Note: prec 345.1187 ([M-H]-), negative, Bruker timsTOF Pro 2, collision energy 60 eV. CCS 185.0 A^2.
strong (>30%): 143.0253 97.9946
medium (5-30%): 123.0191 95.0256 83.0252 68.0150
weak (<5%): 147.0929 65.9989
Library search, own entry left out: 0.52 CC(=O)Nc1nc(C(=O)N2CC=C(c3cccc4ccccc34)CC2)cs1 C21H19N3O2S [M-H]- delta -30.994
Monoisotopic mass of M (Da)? 346.1275
Candidate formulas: C15H21F2N2O3P (+0.6 ppm), C9H23FN6O3S2 (+0.8 ppm), C20H18N4S (+2.2 ppm), C14H20F2N4O2S (-4.4 ppm), C15H24FN2O2PS (-5.9 ppm); 79 CHNOPSFCl formulas within 10 ppm
Which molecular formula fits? C14H20F2N4O2S
What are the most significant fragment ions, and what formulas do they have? 123.0191 C5H3N2O2-, 97.9946 C3H2N2S-, 83.0252 C3H3N2O-
Anyone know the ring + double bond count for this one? 6
What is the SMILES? O=C(CNC(=O)Nc1ncc(C2CCCCC2)s1)NCC(F)F
